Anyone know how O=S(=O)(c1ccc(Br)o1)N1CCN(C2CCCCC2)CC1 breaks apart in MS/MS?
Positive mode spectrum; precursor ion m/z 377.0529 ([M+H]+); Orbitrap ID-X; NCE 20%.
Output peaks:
BEGIN PEAKS
83.060: I = 2
83.085: I = 5
85.076: I = 7
149.038: I = 36
167.154: I = 5
294.975: I = 31
377.053: I = 100
END PEAKS
